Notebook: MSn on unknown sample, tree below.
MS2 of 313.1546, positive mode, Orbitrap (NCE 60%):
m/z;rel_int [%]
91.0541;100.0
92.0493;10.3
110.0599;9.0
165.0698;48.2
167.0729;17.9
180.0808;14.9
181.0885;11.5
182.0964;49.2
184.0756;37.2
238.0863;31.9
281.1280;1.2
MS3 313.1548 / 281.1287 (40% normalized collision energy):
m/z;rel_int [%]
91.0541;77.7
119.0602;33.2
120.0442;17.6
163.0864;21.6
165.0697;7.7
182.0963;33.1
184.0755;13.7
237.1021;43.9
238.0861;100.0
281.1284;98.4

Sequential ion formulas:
C18H21N2O3+, minus CH4O gives C17H17N2O2+
1. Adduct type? [M+H]+
2. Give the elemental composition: C18H20N2O3
3. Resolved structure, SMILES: COCCNC(=O)c1cccc(NC(=O)Cc2ccccc2)c1
4. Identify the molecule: N-(2-methoxyethyl)-3-[(phenylacetyl)amino]benzamide
